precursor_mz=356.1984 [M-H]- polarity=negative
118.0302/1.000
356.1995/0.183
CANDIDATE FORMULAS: C20H27N3O3 (+1.2 ppm), C17H31ClF3NO (+2.9 ppm), C12H31N5O5S (+3.0 ppm), C19H32ClNO3 (-3.9 ppm); 39 CHNOPSFCl formulas within 10 ppm
FORMULA: C20H27N3O3
FRAGMENTS: 118.0302 C7H4NO-
RDBE: 9
SMILES: N#Cc1ccccc1OCC(=O)NCC1(N2CCOCC2)CCCCC1
INSTRUMENT: Bruker timsTOF Pro 2
COLLISION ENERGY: 20 eV
CCS: 188.0
